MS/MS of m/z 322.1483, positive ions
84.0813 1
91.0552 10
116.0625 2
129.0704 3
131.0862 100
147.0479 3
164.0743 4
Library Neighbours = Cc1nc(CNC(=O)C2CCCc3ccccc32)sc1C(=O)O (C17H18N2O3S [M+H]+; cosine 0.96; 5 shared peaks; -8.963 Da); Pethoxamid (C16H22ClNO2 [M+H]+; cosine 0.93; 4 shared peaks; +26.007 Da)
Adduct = [M+H]+
Candidate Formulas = C7H19ClF3N9 (+1.9 ppm), C17H23NO3S (+3.6 ppm), C12H21F2N5OS (-7.7 ppm); 30 CHNOPSFCl formulas within 10 ppm
Formula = C17H23NO3S
Fragments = 164.0743 C6H14NO2S+, 131.0862 C10H11+, 91.0552 C7H7+
Smiles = O=S(C)(=O)CC1(CNC(=O)C2CCCc3ccccc32)CC1
Instrument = Bruker timsTOF Pro 2
Collision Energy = 40 eV
Ccs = 170.7
